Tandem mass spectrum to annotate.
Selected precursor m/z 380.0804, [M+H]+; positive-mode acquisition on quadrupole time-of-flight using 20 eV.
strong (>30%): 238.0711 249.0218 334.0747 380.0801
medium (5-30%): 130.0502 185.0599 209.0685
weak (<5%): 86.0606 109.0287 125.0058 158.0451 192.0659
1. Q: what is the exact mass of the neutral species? 379.0726
2. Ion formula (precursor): C17H18NO7S+
3. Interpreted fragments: 334.0747 C16H16NO5S+; 249.0218 C12H9O4S+; 238.0711 C11H12NO5+
4. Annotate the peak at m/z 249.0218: C12H9O4S+
5. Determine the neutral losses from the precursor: CH2O2 (formic acid (or H2O + CO)) to 334.0747
6. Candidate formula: C17H17NO7S
7. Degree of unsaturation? 10
8. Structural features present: carboxylic acid, amide, benzene ring, morpholine, furan
9. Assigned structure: O=C(O)C1CN(C(=O)c2occc2CS(=O)(=O)c2ccccc2)CCO1
